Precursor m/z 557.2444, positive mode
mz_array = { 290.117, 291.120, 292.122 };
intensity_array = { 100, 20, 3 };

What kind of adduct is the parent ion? [2M+Na]+
What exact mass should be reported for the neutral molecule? 267.1271
What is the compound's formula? C14H18FNO3
MS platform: Bruker timsTOF Pro 2
Which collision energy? stepped 20/40/60 eV
CCS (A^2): 229.0
